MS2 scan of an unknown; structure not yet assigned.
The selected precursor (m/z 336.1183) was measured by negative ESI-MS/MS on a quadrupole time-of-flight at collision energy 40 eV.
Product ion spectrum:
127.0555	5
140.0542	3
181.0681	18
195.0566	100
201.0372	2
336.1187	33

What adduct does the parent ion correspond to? [M-H]-. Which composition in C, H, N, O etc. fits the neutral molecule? C19H19N3OS. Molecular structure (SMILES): O=C(Nc1nc(C2CCNCC2)cs1)c1cccc2ccccc12. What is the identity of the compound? N-[4-(piperidin-4-yl)-1,3-thiazol-2-yl]naphthalene-1-carboxamide.
